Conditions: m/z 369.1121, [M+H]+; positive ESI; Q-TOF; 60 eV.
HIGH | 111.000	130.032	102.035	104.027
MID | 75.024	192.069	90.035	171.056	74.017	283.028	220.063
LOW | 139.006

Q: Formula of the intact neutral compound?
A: C19H17ClN4O2
Q: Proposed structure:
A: NC1CCN(C(=O)c2ccccc2-c2nc(-c3cccc(Cl)c3)no2)C1
